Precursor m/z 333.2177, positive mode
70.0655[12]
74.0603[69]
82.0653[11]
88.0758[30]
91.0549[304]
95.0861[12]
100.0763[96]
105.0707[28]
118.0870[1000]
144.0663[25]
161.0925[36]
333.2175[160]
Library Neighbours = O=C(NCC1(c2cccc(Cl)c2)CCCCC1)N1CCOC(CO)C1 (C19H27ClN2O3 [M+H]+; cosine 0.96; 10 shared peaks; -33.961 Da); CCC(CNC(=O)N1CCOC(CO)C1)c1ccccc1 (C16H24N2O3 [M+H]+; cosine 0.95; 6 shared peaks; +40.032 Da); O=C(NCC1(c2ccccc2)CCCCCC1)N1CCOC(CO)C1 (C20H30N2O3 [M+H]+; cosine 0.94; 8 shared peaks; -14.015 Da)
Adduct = [M+H]+
Formula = C19H28N2O3
Fragments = 161.0925 C6H13N2O3+, 118.0870 C5H12NO2+, 100.0763 C5H10NO+, 91.0549 C7H7+, 88.0758 C4H10NO+, 74.0603 C3H8NO+
Smiles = O=C(NC(Cc1ccccc1)C1CCCC1)N1CCOC(CO)C1
Instrument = Bruker timsTOF Pro 2
Collision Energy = 20/40/60 eV combined
Ccs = 176.5
